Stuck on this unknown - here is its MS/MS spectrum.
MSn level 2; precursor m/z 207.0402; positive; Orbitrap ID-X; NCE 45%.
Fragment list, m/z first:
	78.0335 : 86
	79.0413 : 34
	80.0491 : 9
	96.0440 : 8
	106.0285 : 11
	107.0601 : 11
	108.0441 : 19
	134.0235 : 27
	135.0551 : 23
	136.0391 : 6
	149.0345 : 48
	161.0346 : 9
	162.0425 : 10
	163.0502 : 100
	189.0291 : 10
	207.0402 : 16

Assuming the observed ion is [M+H]+, M is 207.0402 - 1.0073 = 206.0329 Da.
Filtering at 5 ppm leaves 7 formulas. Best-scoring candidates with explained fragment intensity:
C9H6N2O4 +0.8 ppm, 100%
C7H8F2N2OS +1.9 ppm, 51%
C6H10ClF3O2 +3.8 ppm, 2%
C5H10F3O3P +4.7 ppm, 2%
C6H7FN2O5 -4.7 ppm, 41%
m/z 163.0502 -> C8H7N2O2+ (from C9H6N2O4); no match within C7H8F2N2OS.
Chosen: C9H6N2O4. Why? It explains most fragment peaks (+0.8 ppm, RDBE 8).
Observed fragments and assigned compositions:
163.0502 C8H7N2O2+, loss of carbon dioxide (CO2)
149.0345 C7H5N2O2+, loss of C2H2O2
134.0235 C7H4NO2+, loss of C2H3NO2
79.0413 C5H5N+, loss of C4H2NO4
78.0335 C5H4N+, loss of C4H3NO4
Annotated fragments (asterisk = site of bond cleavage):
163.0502 *CN1C(=O)c2ccncc2C1=O
149.0345 *N1C(=O)c2ccncc2C1=O
134.0235 *C(=O)c1ccncc1C(*)=O
79.0413 *c1ccncc1*
With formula C9H6N2O4, the structure that explains the spectrum is O=C(O)CN1C(=O)c2ccncc2C1=O.
